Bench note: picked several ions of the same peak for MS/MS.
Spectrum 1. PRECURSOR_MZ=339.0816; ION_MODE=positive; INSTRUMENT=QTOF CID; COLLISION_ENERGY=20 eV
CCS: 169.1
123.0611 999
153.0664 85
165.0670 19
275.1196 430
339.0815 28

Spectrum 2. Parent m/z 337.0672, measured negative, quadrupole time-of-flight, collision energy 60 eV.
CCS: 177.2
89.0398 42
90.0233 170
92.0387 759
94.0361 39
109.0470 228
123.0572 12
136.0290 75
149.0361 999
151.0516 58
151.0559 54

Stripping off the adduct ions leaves 338.0743 from 339.0816 as [M+H]+; 338.0745 from 337.0672 as [M-H]-.
FORMULA: C15H15FN2O4S
FRAGMENTS: from the [M+H]+ precursor, 153.0664 C7H9N2O2+, 123.0611 C8H8F+
SMILES: COC(=O)c1ccnc(NS(=O)(=O)Cc2ccc(C)c(F)c2)c1
NAME: methyl 2-[(3-fluoro-4-methylphenyl)methanesulfonamido]pyridine-4-carboxylate
